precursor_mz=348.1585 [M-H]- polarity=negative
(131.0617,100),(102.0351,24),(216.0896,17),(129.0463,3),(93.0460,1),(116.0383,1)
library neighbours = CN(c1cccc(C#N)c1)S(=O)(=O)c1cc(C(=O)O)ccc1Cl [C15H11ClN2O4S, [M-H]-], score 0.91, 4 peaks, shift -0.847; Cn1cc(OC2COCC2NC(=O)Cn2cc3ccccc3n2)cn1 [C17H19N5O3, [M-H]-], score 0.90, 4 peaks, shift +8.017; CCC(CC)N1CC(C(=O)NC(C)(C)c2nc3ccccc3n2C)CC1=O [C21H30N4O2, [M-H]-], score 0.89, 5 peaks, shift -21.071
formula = C18H19N7O
smiles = CN(c1cccc(C#N)c1)C1CCN(c2nc3c(cnn3C)c(=O)[nH]2)C1
instrument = Bruker timsTOF Pro 2
collision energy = 40 eV
ccs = 193.6
